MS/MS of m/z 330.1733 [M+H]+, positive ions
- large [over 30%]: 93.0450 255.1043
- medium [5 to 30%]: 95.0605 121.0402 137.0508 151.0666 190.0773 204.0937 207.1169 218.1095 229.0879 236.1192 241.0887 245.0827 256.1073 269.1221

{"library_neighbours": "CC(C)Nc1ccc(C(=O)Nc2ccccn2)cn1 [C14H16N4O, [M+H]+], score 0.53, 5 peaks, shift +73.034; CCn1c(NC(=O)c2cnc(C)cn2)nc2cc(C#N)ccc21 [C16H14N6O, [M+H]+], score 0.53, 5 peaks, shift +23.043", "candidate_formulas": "C17H20FN5O (+2.5 ppm), C16H25ClFN3O (-3.0 ppm), C17H28FNS2 (+4.0 ppm), C11H22F3N5O3 (-4.4 ppm), C12H26F2N3O3P (-6.0 ppm); 34 CHNOPSFCl formulas within 10 ppm", "formula": "C17H20FN5O", "smiles": "Cc1cnc(C(=O)Nc2cc(F)ccc2N2CCN(C)CC2)cn1", "instrument": "Bruker timsTOF Pro 2", "collision_energy": "40 eV", "ccs": "175.9"}
